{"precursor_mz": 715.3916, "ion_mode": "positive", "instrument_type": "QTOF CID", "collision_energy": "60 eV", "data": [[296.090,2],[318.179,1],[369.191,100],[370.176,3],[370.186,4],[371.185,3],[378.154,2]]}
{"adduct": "[2M+Na]+", "formula": "C18H26N4O3", "smiles": "CC(C)c1nc(C2CCN(C(=O)C3CC(=O)N(C4CC4)C3)CC2)no1"}
